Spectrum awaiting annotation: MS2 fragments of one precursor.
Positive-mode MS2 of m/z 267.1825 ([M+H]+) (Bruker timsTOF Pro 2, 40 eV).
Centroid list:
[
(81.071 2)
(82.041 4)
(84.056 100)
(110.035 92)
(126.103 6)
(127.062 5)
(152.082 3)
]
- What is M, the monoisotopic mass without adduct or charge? 266.1743
- Precursor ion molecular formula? C13H23N4O2+
- Which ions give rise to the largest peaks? 126.103 C6H12N3+; 110.035 C4H4N3O+; 84.056 C3H6N3+
- m/z 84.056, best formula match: C3H6N3+
- Lost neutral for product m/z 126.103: C7H11NO2
- Composition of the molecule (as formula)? C13H22N4O2
- IHD? 5
- Groups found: urea; pyrazole
- What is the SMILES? CC(C)n1nccc1NC(=O)NC1(C)CCOCC1
- State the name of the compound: 1-(4-methyloxan-4-yl)-3-[1-(propan-2-yl)-1H-pyrazol-5-yl]urea
